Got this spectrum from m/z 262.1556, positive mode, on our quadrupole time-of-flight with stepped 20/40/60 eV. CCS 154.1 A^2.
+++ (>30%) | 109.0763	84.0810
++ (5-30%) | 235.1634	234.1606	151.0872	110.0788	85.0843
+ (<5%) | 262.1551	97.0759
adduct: [M+H-H2O]+
formula: C14H21N3O3
groups: amide, pyrazole
smiles: O=C(CC1CCOC1)Nc1cc(C2CCOCC2)[nH]n1
name: N-[5-(oxan-4-yl)-1H-pyrazol-3-yl]-2-(oxolan-3-yl)acetamide
